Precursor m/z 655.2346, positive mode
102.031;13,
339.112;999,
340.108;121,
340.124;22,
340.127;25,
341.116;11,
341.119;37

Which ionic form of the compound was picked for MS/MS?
[2M+Na]+
What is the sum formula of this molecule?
C17H17FN2O3
Molecular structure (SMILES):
O=C(Nc1cc(F)ccc1OCC1CCCO1)c1ccccn1
Structure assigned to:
N-{5-fluoro-2-[(oxolan-2-yl)methoxy]phenyl}pyridine-2-carboxamide
Instrument:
Bruker timsTOF Pro 2
Which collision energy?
60 eV
Collision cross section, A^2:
241.3
